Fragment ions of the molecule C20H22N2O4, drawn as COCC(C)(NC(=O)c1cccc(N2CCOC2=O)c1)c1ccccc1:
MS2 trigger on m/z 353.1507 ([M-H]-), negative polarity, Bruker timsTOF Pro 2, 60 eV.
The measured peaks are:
247.1238 <33%>(C17H15N2-) 231.0920 <22%>(C16H11N2-) 160.0758 <30%>(C10H10NO-) 143.0605 <18%>(C9H7N2-) 141.0451 <34%>(C9H5N2-) 133.0654 <42%>(C9H9O-) 116.0488 <17%>(C8H6N-) 86.0250 <100%>(C3H4NO2-)
Ion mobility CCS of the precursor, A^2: 191.8
